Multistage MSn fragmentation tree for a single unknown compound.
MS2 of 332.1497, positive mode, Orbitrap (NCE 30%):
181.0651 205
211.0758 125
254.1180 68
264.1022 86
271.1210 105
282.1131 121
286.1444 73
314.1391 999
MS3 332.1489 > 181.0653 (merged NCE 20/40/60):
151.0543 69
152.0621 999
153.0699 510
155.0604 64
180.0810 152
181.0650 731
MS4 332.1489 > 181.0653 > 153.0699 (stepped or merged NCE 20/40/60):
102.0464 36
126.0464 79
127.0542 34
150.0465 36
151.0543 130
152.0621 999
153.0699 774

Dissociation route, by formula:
C18H22NO5+ -(C5H13NO4)-> C13H9O+ -(CO)-> C12H9+
Which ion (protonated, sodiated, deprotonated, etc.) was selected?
[M+H]+
Predicted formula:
C18H21NO5
Which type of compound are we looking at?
Alkaloids and derivatives > Amaryllidaceae alkaloids > Tazettine-type amaryllidaceae alkaloids
Pathway, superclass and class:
Alkaloids; Tyrosine alkaloids
Structure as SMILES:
COC1C=CC23c4cc5c(cc4COC2(O)CN(C)C3C1)OCO5
Compound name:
Tazettine
Typical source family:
Amaryllidaceae
